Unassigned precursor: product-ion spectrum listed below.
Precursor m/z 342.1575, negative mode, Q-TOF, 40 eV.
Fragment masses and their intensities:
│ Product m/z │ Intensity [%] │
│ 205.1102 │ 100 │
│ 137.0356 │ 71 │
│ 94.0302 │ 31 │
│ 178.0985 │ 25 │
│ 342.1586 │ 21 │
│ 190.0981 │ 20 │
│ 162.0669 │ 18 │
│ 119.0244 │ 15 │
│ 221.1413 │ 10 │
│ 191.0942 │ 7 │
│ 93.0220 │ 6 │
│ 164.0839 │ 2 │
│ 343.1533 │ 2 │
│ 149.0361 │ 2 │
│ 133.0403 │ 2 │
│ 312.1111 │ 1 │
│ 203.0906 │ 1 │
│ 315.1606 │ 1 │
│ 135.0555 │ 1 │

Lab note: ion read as [M-H]-, so M = 342.1575 + 1.0073 = 343.1648 Da.
Candidates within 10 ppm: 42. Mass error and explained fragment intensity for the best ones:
C17H21N5O3 +1.0 ppm, 99%
C14H22FN5O4 -2.3 ppm, 99%
C12H22ClN9O +3.5 ppm, 99%
C15H26N3O4P -3.8 ppm, 99%
Fragment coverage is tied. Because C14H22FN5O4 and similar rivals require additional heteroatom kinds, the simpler C17H21N5O3 is chosen (+1.0 ppm; RDBE 10).
Major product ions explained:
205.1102 C10H13N4O-, loss of C7H7NO2
190.0981 C10H12N3O-, loss of C7H8N2O2
178.0985 C9H12N3O-, loss of C8H8N2O2
162.0669 C8H8N3O-, loss of C9H12N2O2
137.0356 C6H5N2O2-, loss of C11H15N3O
119.0244 C6H3N2O-, loss of C11H17N3O2
94.0302 C5H4NO-, loss of C12H16N4O2
Note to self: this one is COc1cccnc1C(=O)N1CCC(c2cc(O)nc(N(C)C)n2)C1, C17H21N5O3.
